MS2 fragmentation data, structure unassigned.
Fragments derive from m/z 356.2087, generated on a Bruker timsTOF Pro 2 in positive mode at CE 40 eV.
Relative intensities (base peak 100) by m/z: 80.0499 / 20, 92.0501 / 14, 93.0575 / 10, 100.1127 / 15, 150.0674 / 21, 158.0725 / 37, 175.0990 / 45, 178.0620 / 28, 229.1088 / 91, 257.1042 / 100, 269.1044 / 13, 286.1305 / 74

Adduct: [M+H]+
If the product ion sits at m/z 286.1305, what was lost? C5H10
Molecular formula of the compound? C19H25N5O2
How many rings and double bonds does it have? 10
Key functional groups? amide, lactam, pyridine, pyrazole
Structure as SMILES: CCC(CC)N1CC(C(=O)Nc2cnn(Cc3ccncc3)c2)CC1=O
